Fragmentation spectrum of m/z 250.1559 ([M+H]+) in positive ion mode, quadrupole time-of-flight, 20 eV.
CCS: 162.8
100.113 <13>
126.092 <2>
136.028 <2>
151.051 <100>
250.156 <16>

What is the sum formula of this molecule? C13H19N3O2
Main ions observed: 151.051 C7H7N2O2+; 100.113 C6H14N+
Structure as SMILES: COc1ncccc1NC(=O)N1CCC(C)CC1
Name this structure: N-(2-methoxypyridin-3-yl)-4-methylpiperidine-1-carboxamide
